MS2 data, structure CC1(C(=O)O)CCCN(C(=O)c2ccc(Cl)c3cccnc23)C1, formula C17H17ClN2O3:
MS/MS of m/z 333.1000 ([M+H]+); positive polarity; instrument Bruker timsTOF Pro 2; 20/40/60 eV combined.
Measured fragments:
333.1006 45 C17H18ClN2O3+
315.0903 2 C17H16ClN2O2+
287.0955 8 C16H16ClN2O+
208.0171 5
190.0063 100 C10H5ClNO+
162.0115 37 C9H5ClN+
127.0423 7 C9H5N+
126.0346 7 C9H4N+
